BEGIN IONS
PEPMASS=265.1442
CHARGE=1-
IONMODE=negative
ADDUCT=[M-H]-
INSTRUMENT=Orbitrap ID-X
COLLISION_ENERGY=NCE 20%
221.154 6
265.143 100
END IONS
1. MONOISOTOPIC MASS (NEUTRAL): 266.1518
2. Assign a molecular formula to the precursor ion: C15H21O4-
3. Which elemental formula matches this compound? C15H22O4
4. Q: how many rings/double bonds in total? 5
5. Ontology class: Diterpenoids
6. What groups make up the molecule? carboxylic acid, ketone, alcohol
7. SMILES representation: CC1C(=O)CC2C3C(O)CC(C(=O)O)C12CC3(C)C
